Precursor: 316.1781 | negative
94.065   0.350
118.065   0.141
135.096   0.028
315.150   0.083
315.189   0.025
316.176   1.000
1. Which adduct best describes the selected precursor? [M-H]-
2. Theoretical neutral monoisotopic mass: 317.1852
3. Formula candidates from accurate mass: C16H23N5O2 (+0.6 ppm), C11H26F3N5S (-2.3 ppm), C14H28N3O3P (-4.6 ppm); 15 CHNOPSFCl formulas within 10 ppm
4. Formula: C16H23N5O2
5. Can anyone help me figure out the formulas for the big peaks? 94.065 C6H8N-
6. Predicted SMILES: c1(C2CC(O)C(CNC(=O)c3cc[nH]c3CC)C2)nncn1C
7. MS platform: Bruker timsTOF Pro 2
8. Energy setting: 20/40/60 eV combined
9. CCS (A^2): 186.7
